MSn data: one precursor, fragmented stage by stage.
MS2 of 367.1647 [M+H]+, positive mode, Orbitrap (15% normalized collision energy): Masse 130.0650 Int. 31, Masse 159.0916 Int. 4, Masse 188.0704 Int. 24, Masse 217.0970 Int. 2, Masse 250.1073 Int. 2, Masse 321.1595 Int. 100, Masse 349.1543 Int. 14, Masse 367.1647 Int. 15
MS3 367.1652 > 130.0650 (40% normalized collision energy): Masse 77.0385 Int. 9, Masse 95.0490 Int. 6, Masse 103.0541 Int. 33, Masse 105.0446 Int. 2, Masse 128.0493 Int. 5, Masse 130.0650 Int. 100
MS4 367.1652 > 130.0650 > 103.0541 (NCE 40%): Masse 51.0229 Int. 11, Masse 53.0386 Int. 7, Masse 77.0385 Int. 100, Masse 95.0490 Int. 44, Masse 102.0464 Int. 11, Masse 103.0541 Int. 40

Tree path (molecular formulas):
C21H23N2O4+ -(C12H15NO4)-> C9H8N+ -(CHN)-> C8H7+
What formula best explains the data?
C21H22N2O4
Name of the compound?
2-[2-(2,5-dimethylphenoxy)acetamido]-3-(1H-indol-3-yl)propanoicacid
Canonical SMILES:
Cc1ccc(C)c(OCC(=O)NC(Cc2c[nH]c3ccccc23)C(=O)O)c1
